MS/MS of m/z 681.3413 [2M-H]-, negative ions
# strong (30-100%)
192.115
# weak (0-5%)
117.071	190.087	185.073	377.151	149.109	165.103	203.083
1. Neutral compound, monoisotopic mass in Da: 341.1739
2. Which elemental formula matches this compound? C19H23N3O3
3. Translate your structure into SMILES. O=C(NCC(C(=O)O)c1ccccc1)c1cnn(C2CCCCC2)c1
4. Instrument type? Bruker timsTOF Pro 2
5. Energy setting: 60 eV
6. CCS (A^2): 254.8
